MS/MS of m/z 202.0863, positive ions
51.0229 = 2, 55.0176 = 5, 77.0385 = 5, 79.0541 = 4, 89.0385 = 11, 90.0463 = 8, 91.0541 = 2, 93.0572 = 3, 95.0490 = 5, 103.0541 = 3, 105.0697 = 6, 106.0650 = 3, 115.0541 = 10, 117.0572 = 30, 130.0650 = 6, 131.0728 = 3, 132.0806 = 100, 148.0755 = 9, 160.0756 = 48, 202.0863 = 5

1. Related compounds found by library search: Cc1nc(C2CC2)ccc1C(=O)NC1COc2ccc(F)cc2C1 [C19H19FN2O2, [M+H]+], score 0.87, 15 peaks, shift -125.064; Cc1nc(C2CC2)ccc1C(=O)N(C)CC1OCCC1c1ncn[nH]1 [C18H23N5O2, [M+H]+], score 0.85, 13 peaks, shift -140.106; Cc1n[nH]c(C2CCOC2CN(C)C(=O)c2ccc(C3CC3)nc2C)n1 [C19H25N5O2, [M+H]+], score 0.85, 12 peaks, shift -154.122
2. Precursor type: [M+H-H2O]+
3. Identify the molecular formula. C12H13NO3
4. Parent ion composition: C12H12NO2+
5. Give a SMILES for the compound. O=C(O)CCN1C(=O)CCc2ccccc21
6. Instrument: Orbitrap ID-X, MSn scans merged into one pseudo-MS2
7. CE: merged NCE 20/30/40/60
